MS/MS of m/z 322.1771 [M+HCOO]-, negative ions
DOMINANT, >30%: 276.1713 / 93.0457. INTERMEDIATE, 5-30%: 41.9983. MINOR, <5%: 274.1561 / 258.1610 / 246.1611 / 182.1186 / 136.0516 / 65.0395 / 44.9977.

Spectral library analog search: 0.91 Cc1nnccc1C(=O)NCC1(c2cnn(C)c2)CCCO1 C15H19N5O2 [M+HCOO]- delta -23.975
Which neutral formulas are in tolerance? C15H23N3O2 (-0.5 ppm), C8H23N9S (-2.9 ppm), C12H24FN3O3 (-4.6 ppm); 4 CHNOPSFCl formulas within 5 ppm
What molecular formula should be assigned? C15H23N3O2
What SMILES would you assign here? Cc1nnccc1C(=O)NC1(CO)CCCCCCC1
Instrument: Orbitrap ID-X, MSn scans merged into one pseudo-MS2
Collision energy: merged NCE 15/20/40/60
